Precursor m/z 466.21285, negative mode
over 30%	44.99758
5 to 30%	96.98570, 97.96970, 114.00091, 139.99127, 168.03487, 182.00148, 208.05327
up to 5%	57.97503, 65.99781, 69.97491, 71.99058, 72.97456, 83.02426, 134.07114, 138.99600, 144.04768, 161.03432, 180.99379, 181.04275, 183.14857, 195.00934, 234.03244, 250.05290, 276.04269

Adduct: [M+HCOO]-
Possible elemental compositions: C20H31N5O3S (-0.3 ppm), C23H27F4N3 (+1.3 ppm), C13H34ClFN7O3P (+3.1 ppm); 43 CHNOPSFCl formulas within 5 ppm
MolecularFormula: C20H31N5O3S
Identify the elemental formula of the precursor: C21H32N5O5S-
Enter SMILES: CCCCNC(=O)C1CCN(c2nc(NC(C)=O)c(C(=O)N3CCCC3)s2)CC1
Name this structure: N-BUTYL-1-[4-ACETAMIDO-5-(PYRROLIDINE-1-CARBONYL)-1,3-THIAZOL-2-YL]PIPERIDINE-4-CARBOXAMIDE
MS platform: Orbitrap ID-X
Energy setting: NCE 60%
